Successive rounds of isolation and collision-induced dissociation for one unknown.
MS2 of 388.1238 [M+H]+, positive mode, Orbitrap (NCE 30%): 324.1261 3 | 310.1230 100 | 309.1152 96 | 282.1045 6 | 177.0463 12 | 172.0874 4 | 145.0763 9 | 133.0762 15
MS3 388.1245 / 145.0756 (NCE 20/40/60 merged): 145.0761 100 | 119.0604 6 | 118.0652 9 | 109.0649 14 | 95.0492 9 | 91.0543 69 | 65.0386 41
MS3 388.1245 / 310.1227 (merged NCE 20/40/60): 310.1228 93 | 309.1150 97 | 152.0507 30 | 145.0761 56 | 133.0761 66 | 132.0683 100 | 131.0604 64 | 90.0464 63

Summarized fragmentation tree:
C18H19FN5O2S+, minus CH4NOS gives C17H15FN4O+
FORMULA: C18H18FN5O2S
SMILES: COc1cc(F)ccc1-c1ncnc(Nc2cccc(CS(C)(=N)=O)c2)n1
NAME: Atuveciclib
